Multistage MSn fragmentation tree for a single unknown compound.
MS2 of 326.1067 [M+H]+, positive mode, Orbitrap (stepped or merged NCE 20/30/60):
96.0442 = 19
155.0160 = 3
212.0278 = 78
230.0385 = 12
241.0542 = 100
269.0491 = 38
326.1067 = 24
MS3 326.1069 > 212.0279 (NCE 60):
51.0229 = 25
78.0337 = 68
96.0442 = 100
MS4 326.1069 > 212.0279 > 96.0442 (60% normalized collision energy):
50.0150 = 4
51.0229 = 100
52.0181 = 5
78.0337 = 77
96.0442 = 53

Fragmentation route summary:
C16H16N5OS+ -(C5H10N2O)-> C11H6N3S+
{"formula": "C16H15N5OS", "smiles": "C(Nc1nc(-c2ccccn2)nc2sccc12)C(=O)NC1CC1"}
